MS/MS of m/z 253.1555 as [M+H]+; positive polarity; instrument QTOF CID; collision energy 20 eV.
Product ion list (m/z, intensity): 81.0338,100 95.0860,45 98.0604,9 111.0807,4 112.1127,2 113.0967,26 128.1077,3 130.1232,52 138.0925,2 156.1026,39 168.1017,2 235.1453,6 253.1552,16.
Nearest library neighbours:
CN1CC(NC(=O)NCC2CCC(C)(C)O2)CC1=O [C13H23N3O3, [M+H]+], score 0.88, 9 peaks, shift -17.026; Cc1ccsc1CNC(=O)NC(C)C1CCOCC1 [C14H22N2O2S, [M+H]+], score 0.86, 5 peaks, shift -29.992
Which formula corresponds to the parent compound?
C13H20N2O3
Which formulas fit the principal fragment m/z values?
235.1453 C13H19N2O2+; 156.1026 C8H14NO2+; 130.1232 C7H16NO+; 113.0967 C7H13O+; 111.0807 C7H11O+; 98.0604 C5H8NO+; 95.0860 C7H11+; 81.0338 C5H5O+
Functional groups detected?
urea; furan
Give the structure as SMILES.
c1ccc(CNC(=O)NCC2CCOC(C)C2)o1
